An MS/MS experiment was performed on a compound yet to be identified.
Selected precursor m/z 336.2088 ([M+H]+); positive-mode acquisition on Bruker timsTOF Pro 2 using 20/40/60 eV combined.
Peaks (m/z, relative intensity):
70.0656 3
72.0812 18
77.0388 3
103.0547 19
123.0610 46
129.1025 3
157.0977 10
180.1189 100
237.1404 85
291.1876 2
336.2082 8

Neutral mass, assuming [M+H]+: 336.2088 - 1.0073 = 335.2015 Da.
21 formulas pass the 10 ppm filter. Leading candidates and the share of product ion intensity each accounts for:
C18H26FN3O2 +1.8 ppm, 100%
C11H23F2N9O +6.4 ppm, 90%
C13H29N5O3S +7.2 ppm, 76%
C14H22FN9 +9.9 ppm, 95%
In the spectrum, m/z 157.0977 is attributed to C7H13N2O2+ from C18H26FN3O2, which C14H22FN9 cannot reproduce.
The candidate C18H26FN3O2 wins on explained fragment intensity; error +1.8 ppm, RDBE 7.
Fragment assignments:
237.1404 C13H18FN2O+, loss of C5H9NO
180.1189 C11H15FN+, loss of C7H12N2O2
157.0977 C7H13N2O2+, loss of C11H14FN
129.1025 C6H13N2O+, loss of C12H14FNO
123.0610 C8H8F+, loss of C10H19N3O2
103.0547 C8H7+, loss of C10H20FN3O2
72.0812 C4H10N+, loss of C14H17FN2O2; valine immonium
Substructure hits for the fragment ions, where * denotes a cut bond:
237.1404 *NCC(=O)N(CCc1cccc(F)c1)C1CC1
180.1189 *N(CCc1cccc(F)c1)C1CC1
157.0977 *C(=O)CNC(=O)C(N)C(C)C
129.1025 *CNC(=O)C(N)C(C)C
Result: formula C18H26FN3O2, SMILES CC(C)C(N)C(=O)NCC(=O)N(CCc1cccc(F)c1)C1CC1
